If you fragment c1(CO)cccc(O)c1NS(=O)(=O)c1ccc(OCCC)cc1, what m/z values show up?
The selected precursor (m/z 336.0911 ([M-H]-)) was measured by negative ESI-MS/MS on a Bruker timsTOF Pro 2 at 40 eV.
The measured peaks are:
strong (>30%): 135.081 [C9H11O-] 199.043 [C9H11O3S-]
medium (5-30%): 92.027 [C6H4O-] 108.021 155.988 [C6H4O3S-]
